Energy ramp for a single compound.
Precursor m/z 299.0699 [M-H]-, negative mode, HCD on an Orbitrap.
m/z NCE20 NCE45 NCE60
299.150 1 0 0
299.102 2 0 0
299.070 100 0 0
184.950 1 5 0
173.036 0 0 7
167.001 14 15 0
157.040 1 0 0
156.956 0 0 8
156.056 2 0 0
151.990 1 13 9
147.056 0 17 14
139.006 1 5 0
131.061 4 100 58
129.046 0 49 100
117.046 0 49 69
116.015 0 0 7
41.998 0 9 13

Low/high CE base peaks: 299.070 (C15H12ClN4O-) / 129.046 (C8H5N2-).
fragments: 167.001 C7H4ClN2O-; 151.990 C7H3ClNO-; 147.056 C8H7N2O-; 131.061 C8H7N2-; 129.046 C8H5N2-; 117.046 C7H5N2-; 41.998 CNO-
formula: C15H13ClN4O
smiles: O=C(Cc1c[nH]c2ncccc12)NCc1cc(Cl)ccn1
